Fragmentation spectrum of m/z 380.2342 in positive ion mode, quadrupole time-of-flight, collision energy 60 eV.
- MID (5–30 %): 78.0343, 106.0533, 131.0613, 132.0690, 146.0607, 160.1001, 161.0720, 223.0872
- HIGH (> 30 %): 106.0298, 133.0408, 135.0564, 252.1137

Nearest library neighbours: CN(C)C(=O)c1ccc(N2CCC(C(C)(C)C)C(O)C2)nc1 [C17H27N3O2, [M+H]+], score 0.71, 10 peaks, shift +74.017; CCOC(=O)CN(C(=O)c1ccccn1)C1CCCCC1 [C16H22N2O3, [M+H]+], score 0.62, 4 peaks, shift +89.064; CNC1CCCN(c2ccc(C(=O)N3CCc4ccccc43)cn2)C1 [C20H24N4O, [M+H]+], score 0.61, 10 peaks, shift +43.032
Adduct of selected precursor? [M+H]+
Candidate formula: C23H29N3O2
Fragment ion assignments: 252.1137 C15H14N3O+; 161.0720 C9H9N2O+; 160.1001 C10H12N2+; 135.0564 C7H7N2O+; 133.0408 C7H5N2O+; 106.0533 C6H6N2+; 106.0298 C6H4NO+; 78.0343 C5H4N+
Moieties: amide, benzene ring, pyridine, piperidine
Any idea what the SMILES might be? CC(C)COC1CCN(c2ccc(C(=O)N3CCc4ccccc43)cn2)CC1
